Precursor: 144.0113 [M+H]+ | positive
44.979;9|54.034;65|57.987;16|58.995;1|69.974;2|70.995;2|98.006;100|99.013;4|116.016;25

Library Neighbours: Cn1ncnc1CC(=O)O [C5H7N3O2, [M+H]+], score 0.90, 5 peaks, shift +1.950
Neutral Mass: 143.0041
Candidate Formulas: C5H5NO2S (-0.5 ppm)
Formula: C5H5NO2S
Fragments: 116.016 C4H6NOS+, 99.013 C4H5NS+, 98.006 C4H4NS+
Groups: carboxylic acid; thiazole
Smiles: O=C(O)Cc1nccs1
Instrument: Orbitrap ID-X
Collision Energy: 60% (normalized)
